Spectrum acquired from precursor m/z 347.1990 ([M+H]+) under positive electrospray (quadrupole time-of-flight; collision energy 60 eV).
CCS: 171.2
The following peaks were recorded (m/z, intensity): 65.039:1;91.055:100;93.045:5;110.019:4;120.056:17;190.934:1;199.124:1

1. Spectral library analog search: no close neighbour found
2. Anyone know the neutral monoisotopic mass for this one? 346.1906
3. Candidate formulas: C9H25ClF2N10 (-0.9 ppm), C20H22N6 (+3.3 ppm), C14H24F2N6O2 (-3.3 ppm); 38 CHNOPSFCl formulas within 10 ppm
4. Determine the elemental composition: C20H22N6
5. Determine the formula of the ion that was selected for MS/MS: C20H23N6+
6. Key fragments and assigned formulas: 120.056 C6H6N3+; 93.045 C5H5N2+; 91.055 C7H7+
7. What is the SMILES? Cc1nn(Cc2ccccc2)c(C)c1CNCc1nnc2ccccn12
